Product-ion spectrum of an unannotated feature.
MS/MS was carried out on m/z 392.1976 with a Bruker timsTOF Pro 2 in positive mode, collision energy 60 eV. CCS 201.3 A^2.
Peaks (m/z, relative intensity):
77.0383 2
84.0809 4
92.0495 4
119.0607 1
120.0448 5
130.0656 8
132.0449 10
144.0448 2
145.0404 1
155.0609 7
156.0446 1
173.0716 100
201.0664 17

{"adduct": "[M+H]+", "formula": "C23H25N3O3", "smiles": "Cc1ccc(OC2CCN(C(=O)CCc3nc4ccccc4c(=O)[nH]3)CC2)cc1"}
